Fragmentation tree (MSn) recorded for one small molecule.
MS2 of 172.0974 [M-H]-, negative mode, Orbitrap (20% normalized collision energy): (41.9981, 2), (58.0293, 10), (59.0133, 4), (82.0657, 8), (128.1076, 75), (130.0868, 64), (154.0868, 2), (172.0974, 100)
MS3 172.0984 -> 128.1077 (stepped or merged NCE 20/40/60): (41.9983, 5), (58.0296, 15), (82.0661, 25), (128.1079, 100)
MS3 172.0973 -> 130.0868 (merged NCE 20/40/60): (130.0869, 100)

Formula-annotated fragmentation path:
C8H14NO3- -(CO2)-> C7H14NO-
C8H14NO3- -(C2H2O)-> C6H12NO2-
FORMULA: C8H15NO3
CLASS: Fatty acids and conjugates
NAME: 6-Acetamidohexanoic acid
SMILES: CC(=O)NCCCCCC(=O)O
